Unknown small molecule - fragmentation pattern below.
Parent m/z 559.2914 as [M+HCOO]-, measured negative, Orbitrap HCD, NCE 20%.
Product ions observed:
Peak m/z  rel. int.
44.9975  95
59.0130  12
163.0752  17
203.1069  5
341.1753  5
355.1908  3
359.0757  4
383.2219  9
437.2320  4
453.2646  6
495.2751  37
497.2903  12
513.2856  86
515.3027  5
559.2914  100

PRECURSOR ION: C31H43O9-
NEUTRAL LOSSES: CH2O2 (formic acid from the adduct) to 513.2856
FORMULA: C30H42O7
RDBE: 10
NP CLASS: Terpenoids; Triterpenoids
SMILES: CC(C)(O)C=CC(=O)C(C)(O)C1C(O)CC2(C)C3CC=C4C(C=C(O)C(=O)C4(C)C)C3(C)C(=O)CC12C
NAME: Cucurbitacin I
